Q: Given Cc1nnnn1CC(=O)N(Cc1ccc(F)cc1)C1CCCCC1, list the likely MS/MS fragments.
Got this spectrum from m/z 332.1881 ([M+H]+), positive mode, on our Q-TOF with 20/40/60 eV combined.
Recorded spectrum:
- 83.0300 6%
- 109.0453 100% (C7H6F+)
- 112.1125 5% (C7H14N+)
- 195.0934 4%
- 206.1345 4% (C13H17FN+)
- 304.1827 6%
- 332.1889 4% (C17H23FN5O+)
Collision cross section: 267.4
